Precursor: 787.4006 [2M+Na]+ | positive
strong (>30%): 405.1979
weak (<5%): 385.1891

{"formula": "C20H28F2N2O3", "instrument": "Bruker timsTOF Pro 2", "collision_energy": "20/40/60 eV combined", "ccs": "259.8"}
